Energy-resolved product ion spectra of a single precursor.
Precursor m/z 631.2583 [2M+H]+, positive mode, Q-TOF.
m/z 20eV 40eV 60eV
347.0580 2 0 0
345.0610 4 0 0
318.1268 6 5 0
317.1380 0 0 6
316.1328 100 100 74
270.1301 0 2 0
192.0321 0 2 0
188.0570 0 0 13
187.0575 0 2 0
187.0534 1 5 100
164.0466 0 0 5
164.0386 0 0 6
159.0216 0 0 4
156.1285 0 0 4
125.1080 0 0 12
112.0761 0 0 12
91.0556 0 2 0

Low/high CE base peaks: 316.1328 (C13H22N3O4S+) / 187.0534 (C7H11N2O2S+).
What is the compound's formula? C13H21N3O4S. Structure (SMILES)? CCn1nc(C)c(S(=O)(=O)N2CCC(C(=O)O)CC2)c1C.
